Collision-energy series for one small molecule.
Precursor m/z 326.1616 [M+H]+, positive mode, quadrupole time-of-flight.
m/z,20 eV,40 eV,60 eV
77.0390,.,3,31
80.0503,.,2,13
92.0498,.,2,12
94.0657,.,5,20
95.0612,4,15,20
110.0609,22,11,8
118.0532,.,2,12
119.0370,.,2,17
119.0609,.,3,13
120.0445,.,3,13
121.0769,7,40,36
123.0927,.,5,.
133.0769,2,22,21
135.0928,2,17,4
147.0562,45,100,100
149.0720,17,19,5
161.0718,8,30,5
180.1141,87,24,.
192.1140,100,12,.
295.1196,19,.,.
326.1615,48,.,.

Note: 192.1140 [C10H14N3O+] is the top peak at low CE, replaced by 147.0562 [C8H7N2O+] once the energy is high.
What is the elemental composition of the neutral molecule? C17H19N5O2
2D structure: c1(C2C(CNc3nc4ccccc4o3)CC(=O)N2C)cnn(C)c1
